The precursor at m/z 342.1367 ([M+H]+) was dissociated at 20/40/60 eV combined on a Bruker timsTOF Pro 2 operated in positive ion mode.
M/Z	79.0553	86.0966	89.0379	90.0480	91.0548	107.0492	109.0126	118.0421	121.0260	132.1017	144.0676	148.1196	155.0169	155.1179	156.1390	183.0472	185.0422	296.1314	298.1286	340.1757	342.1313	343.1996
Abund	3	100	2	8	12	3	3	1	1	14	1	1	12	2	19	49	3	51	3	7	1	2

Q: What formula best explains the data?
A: C16H23NO5S
Q: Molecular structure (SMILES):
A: CCS(=O)(=O)c1cccc(CC(=O)NC(CC(C)C)C(=O)O)c1
